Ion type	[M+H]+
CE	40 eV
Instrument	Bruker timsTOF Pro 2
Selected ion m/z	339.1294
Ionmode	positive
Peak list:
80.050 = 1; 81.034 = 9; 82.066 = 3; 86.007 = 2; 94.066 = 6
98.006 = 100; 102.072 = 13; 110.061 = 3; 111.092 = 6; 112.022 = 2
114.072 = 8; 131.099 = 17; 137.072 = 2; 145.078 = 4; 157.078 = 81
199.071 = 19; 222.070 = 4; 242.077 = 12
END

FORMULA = C15H19FN4O2S
NAME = 3-{[(2S,4S)-4-fluoro-1-[(1,3-thiazol-2-yl)methyl]pyrrolidin-2-yl]methyl}-1-[(furan-3-yl)methyl]urea
SMILES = O=C(NCc1ccoc1)NCC1CC(F)CN1Cc1nccs1
